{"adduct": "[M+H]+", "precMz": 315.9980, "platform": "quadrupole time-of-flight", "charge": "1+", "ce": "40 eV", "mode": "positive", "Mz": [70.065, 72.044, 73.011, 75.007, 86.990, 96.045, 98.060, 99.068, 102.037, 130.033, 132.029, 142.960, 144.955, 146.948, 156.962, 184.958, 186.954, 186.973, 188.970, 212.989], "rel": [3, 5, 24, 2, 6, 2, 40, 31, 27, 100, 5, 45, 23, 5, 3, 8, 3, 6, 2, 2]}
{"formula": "C11H10ClN3O2S2", "groups": "lactam, thioether, thiophene, aryl chloride", "smiles": "CN1CCC(Sc2nnc(-c3ccc(Cl)s3)o2)C1=O"}
